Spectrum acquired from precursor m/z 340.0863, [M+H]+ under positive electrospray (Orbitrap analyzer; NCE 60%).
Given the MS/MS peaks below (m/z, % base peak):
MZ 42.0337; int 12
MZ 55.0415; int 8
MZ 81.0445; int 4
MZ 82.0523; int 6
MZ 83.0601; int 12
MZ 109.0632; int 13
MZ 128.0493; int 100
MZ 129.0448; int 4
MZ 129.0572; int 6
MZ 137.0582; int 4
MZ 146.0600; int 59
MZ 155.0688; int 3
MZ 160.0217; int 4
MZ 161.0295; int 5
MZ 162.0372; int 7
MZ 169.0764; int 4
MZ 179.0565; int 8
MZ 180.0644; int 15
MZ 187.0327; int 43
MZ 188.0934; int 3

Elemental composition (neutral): C16H13N5O2S
Structure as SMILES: Cn1c(Sc2ccc3ccccc3n2)nc2c1c(=O)[nH]c(=O)n2C
